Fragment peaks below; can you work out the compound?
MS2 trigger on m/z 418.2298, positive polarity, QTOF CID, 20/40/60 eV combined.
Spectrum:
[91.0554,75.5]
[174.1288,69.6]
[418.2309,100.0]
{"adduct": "[M+H]+", "formula": "C26H28FN3O", "name": "2-[(1-benzylpiperidin-4-yl)amino]-N-(4-fluorophenyl)-2-phenylacetamide", "smiles": "c1(CN2CCC(NC(C(=O)Nc3ccc(F)cc3)c3ccccc3)CC2)ccccc1"}
